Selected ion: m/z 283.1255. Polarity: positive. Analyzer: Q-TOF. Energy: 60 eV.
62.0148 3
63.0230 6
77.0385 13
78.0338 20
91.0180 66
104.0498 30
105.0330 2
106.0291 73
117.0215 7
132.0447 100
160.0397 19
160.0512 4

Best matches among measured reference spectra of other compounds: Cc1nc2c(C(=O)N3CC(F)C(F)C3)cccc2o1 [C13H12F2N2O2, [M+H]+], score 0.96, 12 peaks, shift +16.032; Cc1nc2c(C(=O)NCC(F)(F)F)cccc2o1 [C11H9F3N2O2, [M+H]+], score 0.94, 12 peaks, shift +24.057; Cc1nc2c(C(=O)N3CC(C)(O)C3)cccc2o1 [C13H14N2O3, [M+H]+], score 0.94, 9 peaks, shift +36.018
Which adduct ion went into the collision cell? [M+H]+
Formula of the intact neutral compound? C14H16F2N2O2
Report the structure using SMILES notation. Cc1nc2c(C(=O)N(CC(F)F)C(C)C)cccc2o1
What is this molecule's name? N-(2,2-difluoroethyl)-2-methyl-N-(propan-2-yl)-1,3-benzoxazole-4-carboxamide
